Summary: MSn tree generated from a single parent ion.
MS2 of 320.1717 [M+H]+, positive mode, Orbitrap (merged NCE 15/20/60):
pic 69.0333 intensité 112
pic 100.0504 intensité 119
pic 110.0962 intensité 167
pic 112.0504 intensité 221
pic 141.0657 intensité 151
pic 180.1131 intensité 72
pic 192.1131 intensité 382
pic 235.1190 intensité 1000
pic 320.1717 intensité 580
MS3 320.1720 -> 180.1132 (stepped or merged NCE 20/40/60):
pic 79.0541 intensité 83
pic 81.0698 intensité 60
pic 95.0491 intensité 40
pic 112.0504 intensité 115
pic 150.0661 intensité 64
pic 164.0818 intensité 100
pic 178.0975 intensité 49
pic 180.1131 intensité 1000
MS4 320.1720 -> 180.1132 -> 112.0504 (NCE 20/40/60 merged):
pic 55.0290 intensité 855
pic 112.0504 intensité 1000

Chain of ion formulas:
C15H22N5O3+ -(C6H8N2O2)-> C9H14N3O+ -(C5H8)-> C4H6N3O+
Best-fit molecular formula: C15H21N5O3. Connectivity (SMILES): Cn1c(C2C(C3CC3)CCN2C(=O)N2CCCC2=O)n[nH]c1=O.
